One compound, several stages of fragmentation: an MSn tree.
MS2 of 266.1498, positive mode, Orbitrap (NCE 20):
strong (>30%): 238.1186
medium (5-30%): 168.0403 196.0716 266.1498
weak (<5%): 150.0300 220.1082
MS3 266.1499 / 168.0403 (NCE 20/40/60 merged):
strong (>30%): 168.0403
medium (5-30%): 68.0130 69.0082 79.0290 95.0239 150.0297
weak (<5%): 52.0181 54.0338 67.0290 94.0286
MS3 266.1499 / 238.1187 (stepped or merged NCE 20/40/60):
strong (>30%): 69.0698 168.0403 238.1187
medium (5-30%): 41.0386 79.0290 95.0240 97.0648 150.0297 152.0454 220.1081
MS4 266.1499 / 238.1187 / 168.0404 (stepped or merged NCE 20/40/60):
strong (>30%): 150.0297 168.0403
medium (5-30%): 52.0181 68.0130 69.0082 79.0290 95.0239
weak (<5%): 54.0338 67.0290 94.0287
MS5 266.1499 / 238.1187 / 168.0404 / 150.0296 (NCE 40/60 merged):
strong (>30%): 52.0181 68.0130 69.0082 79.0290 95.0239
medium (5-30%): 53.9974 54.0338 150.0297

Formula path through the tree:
C13H20N3O3+, minus C7H14 gives C6H6N3O3+
C13H20N3O3+, minus C2H4 gives C11H16N3O3+, minus C5H10 gives C6H6N3O3+, minus H2O gives C6H4N3O2+
Q: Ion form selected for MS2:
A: [M+H]+
Q: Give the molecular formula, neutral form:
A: C13H19N3O3
Q: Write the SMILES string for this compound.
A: CCOC(=O)c1[nH]nc(NC(=O)C(C)C2CC2)c1C
